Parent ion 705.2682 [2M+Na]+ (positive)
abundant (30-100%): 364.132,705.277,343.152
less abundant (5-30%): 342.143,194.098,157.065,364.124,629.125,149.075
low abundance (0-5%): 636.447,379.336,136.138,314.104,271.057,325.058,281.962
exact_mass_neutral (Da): 341.1400. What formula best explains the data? C16H16FN7O. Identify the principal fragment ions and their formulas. 194.098 C11H13FNO+, 157.065 C11H9O+, 149.075 C10H10F+. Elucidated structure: Cc1nc(C(=O)N2CCCC2c2cccc(F)c2)nn1-c1nnc[nH]1. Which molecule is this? 3-[2-(3-fluorophenyl)pyrrolidine-1-carbonyl]-5-methyl-1-(4H-1,2,4-triazol-3-yl)-1H-1,2,4-triazole. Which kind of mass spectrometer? Bruker timsTOF Pro 2. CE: 20/40/60 eV combined. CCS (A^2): 291.6.
